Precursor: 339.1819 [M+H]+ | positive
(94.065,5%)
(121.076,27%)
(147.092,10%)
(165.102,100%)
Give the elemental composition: C19H22N4O2
2D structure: Cc1ccc2[nH]c(C(=O)NC3CCCc4c3cnn4CCO)cc2c1
Instrument: Orbitrap ID-X
Energy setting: NCE 15/20/60 merged
